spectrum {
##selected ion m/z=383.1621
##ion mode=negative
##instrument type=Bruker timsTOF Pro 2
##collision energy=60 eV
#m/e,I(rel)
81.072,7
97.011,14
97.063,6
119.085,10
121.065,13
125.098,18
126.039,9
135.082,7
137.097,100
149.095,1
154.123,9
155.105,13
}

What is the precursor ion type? [M+HCOO]-. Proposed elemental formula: C17H26N2O3S. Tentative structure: Cc1cscc1CNC(=O)NCC1CCC2(CCOCC2)C1O.
